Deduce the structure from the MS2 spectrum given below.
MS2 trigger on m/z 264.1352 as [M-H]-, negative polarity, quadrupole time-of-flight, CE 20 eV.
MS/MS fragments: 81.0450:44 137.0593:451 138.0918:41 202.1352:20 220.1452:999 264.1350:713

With [M-H]- as the ion type, we get M = 264.1352 + 1.0073 = 265.1425.
Candidates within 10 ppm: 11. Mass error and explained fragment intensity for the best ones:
C13H19N3O3 -0.6 ppm, 100%
C7H20N7O2P +3.3 ppm, 99%
C10H20FN3O4 -4.9 ppm, 71%
C11H24NO4P -6.9 ppm, 68%
Assigning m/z 202.1352 as C12H16N3- works for C13H19N3O3; the same peak has no subformula in C7H20N7O2P.
Formula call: C13H19N3O3 | -0.6 ppm | RDBE 6
Given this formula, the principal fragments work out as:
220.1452 C12H18N3O-, loss of carbon dioxide (CO2)
138.0918 C8H12NO-, loss of C5H6N2O2
137.0593 C8H9O2-, loss of C5H9N3O
81.0450 C4H5N2-, loss of C9H13NO3
The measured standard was 2-[N-cyclohexyl-1-(1-methyl-1H-imidazol-5-yl)formamido]acetic acid (C13H19N3O3), SMILES Cn1cncc1C(=O)N(CC(=O)O)C1CCCCC1.
